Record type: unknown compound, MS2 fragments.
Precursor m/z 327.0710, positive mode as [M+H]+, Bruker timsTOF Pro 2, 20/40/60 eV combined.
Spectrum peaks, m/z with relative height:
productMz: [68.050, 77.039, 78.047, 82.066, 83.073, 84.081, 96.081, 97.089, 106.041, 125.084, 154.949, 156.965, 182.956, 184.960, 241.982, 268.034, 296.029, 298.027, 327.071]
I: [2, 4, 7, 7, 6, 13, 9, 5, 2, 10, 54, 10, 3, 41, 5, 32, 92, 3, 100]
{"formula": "C14H19BrN2O2", "groups": "amide, secondary amine, benzene ring, piperidine, aryl bromide", "smiles": "CNC1CCCN(C(=O)COc2cccc(Br)c2)C1"}
